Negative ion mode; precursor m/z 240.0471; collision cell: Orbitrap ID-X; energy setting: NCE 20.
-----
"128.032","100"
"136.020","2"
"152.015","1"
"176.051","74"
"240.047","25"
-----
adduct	[M-H]-
candidate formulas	C6H10ClF2N5O (+0.8 ppm), C5H10F2N5O2P (+1.5 ppm), C11H9F2NO3 (-2.8 ppm), C6H15N3O3S2 (-4.6 ppm); 11 CHNOPSFCl formulas within 5 ppm
formula	C11H9F2NO3
groups	carboxylic acid, amide, benzene ring, aryl fluoride
smiles	O=C(O)C1(C(=O)Nc2c(F)cccc2F)CC1
